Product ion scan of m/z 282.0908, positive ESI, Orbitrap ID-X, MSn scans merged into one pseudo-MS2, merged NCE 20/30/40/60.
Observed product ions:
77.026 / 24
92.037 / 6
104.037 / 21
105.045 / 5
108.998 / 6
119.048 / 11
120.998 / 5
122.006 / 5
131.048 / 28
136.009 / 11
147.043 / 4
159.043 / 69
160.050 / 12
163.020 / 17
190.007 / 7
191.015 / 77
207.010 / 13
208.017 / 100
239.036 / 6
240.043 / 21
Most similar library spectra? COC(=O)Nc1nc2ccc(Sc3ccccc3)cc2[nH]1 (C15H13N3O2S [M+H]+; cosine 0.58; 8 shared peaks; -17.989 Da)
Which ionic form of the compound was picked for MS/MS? [M+H]+
Mass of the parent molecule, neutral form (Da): 281.0834
Formula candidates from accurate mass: C12H15N3O3S (+0.4 ppm), C10H9F2N7O (-0.5 ppm), C12H13ClFN5 (-2.9 ppm), C13H8FN7 (+3.6 ppm); 15 CHNOPSFCl formulas within 5 ppm
Proposed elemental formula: C12H15N3O3S
Annotate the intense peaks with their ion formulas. 240.043 C9H10N3O3S+; 208.017 C8H6N3O2S+; 191.015 C8H5N3OS+; 159.043 C8H5N3O+; 131.048 C7H5N3+
Assigned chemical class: Organoheterocyclic compounds > Benzimidazoles
Propose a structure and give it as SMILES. CCC[S+]([O-])c1ccc2nc(NC(=O)OC)[nH]c2c1
Can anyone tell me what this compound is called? Ricobendazole
Name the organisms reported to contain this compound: Penicillium solitum
